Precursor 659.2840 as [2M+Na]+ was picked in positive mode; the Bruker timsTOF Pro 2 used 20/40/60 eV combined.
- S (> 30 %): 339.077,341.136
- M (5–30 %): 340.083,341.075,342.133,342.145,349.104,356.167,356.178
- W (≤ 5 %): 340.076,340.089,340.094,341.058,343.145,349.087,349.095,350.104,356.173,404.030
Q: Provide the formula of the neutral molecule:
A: C19H18N4O
Q: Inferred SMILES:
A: N#Cc1ccc(CNC(=O)NCCc2cccc3[nH]ccc23)cc1
